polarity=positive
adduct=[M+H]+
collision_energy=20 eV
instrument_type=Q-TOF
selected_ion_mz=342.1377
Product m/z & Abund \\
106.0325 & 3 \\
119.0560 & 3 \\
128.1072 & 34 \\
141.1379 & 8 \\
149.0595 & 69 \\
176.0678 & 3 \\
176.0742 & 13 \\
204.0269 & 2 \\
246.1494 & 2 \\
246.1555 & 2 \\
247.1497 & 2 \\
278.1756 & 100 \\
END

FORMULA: C16H23NO5S
SMILES: CCN(CC1CCCO1)S(=O)(=O)Cc1cccc(C(=O)OC)c1
